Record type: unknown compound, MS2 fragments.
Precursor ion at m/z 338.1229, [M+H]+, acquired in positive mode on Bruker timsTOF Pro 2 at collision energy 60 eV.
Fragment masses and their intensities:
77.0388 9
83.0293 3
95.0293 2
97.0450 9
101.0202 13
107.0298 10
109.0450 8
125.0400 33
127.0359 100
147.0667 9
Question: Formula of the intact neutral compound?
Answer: C15H14F3N5O
Question: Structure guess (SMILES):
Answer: Cc1nc(NCc2c(F)cccc2OC(F)F)c2cnn(C)c2n1
